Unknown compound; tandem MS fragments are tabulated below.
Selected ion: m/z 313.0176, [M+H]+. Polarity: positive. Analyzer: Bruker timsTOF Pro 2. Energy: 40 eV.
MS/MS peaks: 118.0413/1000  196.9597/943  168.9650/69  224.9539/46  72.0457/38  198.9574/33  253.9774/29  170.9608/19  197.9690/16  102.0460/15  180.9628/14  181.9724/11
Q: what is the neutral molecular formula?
C12H13BrN2O3
Resolved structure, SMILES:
NC(=O)CCNC(=O)C1Cc2cc(Br)ccc2O1
